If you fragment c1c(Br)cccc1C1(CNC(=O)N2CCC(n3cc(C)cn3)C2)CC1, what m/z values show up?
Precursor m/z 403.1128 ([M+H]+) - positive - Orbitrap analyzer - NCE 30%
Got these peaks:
(178.0972 1000) "C9H12N3O+"
(152.1178 196) "C8H14N3+"
(135.0913 69) "C8H11N2+"
(130.0773 37) "C10H10+"
(70.0648 37) "C4H8N+"
(195.1238 27) "C9H15N4O+"
(83.0600 26) "C4H7N2+"
